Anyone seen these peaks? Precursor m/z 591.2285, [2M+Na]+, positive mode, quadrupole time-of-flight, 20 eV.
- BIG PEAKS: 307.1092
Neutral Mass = 284.1195
Formula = C13H20N2O3S
